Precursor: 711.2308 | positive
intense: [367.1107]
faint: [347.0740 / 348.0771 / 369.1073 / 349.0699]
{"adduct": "[2M+Na]+", "formula": "C15H21FN2O4S", "instrument": "Bruker timsTOF Pro 2", "collision_energy": "40 eV", "ccs": "247.2"}
